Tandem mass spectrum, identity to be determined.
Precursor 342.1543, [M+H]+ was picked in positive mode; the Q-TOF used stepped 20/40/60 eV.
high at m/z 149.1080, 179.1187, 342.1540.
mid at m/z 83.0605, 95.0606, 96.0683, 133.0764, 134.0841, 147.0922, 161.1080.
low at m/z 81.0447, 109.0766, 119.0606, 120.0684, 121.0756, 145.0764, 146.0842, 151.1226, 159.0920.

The [M+H]+ assignment implies a neutral mass of 342.1543 - 1.0073 = 341.1470 Da.
We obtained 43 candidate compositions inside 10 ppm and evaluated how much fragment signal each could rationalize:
C15H18F3N5O +2.0 ppm, 100%
C13H23N7S2 +4.1 ppm, 100%
C17H19N5O3 -5.2 ppm, 100%
The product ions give C15H18F3N5O and C13H23N7S2 the same support; formula: C15H18F3N5O (+2.0 ppm, RDBE 8).
Annotated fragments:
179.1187 C10H15N2O+, loss of C5H4F3N3
159.0920 C10H11N2+, loss of C5H8F3N3O
151.1226 C9H15N2+, loss of C6H4F3N3O
147.0922 C9H11N2+, loss of C6H8F3N3O
133.0764 C8H9N2+, loss of C7H10F3N3O
95.0606 C5H7N2+, loss of C10H12F3N3O
83.0605 C4H7N2+, loss of C11H12F3N3O
Annotation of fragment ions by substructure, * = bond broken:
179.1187 *C(c1nccn1C)C1CCOCC1
95.0606 *C(*)c1nccn1C
83.0605 *c1nccn1C
Match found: C15H18F3N5O / C1CC(C(Nc2nccc(C(F)(F)F)n2)c2nccn2C)CCO1
The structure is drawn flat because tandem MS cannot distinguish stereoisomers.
